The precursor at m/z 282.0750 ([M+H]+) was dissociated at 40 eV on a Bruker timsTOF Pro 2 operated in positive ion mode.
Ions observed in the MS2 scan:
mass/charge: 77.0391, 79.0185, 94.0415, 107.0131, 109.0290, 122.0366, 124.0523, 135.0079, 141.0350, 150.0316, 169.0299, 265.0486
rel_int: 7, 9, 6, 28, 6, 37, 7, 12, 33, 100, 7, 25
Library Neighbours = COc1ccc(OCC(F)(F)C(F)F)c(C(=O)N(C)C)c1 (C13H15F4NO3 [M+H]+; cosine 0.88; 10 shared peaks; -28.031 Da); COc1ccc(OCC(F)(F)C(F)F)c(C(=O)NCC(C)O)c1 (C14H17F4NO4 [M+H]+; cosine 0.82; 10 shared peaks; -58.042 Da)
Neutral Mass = 281.0675
Candidate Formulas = C11H11F4NO3 (+0.8 ppm), C8H12F5NO4 (-3.3 ppm), C12H7N7O2 (+5.7 ppm), C9H11N7O2S (-6.3 ppm); 38 CHNOPSFCl formulas within 10 ppm
Formula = C11H11F4NO3
Fragments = 265.0486 C11H9F4O3+, 150.0316 C8H6O3+, 122.0366 C7H6O2+
Name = 5-methoxy-2-(2,2,3,3-tetrafluoropropoxy)benzamide
Smiles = O(CC(F)(F)C(F)F)c1ccc(OC)cc1C(N)=O
